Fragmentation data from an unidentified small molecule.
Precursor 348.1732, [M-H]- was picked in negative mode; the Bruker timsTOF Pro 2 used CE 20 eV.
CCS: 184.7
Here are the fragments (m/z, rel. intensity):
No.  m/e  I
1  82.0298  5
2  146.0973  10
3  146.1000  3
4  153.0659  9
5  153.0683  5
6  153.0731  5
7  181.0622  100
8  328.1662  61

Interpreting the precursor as [M-H]- gives M = 348.1732 + 1.0073, i.e. 349.1805 Da.
Taking C18H24FN3O3 from the 37 candidates at 10 ppm (+0.9 ppm error, RDBE 8).
Observed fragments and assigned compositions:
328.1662 C18H22N3O3-, loss of hydrogen fluoride (FH)
181.0622 C8H9N2O3-, loss of C10H14FN
153.0659 C7H9N2O2-, loss of C11H14FNO
146.0973 C10H12N-, loss of C8H11FN2O3
82.0298 C4H4NO-, loss of C14H19FN2O2
Substructure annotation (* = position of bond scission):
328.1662 *c1ccccc1C(C)(C)CNC(=O)CN1CCN(CC)C(=O)C1=O
181.0622 *C(=O)CN1CCN(CC)C(=O)C1=O
153.0659 *CN1CCN(CC)C(=O)C1=O
146.0973 *NCC(C)(C)c1ccccc1*
Spectrum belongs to 2-(4-ethyl-2,3-dioxopiperazin-1-yl)-N-[2-(2-fluorophenyl)-2-methylpropyl]acetamide (C18H24FN3O3); structure given as Fc1ccccc1C(C)(C)CNC(=O)CN1CCN(CC)C(=O)C1=O.
